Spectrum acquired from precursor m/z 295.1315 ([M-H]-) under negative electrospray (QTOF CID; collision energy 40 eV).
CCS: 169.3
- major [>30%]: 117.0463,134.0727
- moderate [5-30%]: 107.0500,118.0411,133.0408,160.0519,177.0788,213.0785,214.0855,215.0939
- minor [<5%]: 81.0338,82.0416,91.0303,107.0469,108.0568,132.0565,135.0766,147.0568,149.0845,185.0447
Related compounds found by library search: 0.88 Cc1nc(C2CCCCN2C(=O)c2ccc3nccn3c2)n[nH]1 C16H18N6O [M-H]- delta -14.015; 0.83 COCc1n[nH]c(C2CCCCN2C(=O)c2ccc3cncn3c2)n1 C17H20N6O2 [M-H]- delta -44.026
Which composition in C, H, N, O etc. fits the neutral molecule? C15H16N6O
Major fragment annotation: 177.0788 C8H9N4O-, 134.0727 C7H8N3-, 117.0463 C7H5N2-
SMILES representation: n12ccnc1ccc(C(=O)N1CCCCC1c1nc[nH]n1)c2
